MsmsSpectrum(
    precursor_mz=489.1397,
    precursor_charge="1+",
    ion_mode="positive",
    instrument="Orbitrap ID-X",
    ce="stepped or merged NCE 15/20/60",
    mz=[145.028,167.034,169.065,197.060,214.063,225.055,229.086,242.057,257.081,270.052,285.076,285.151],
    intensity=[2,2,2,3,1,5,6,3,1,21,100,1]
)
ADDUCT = [M+H]+
FORMULA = C24H24O11
CLASS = Isoflavonoids / Isoflavonoid O-glycosides
NAME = 6''-O-ACETYLGLYCITIN
SMILES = COc1cc2c(=O)c(-c3ccc(O)cc3)coc2cc1OC1OC(COC(C)=O)C(O)C(O)C1O
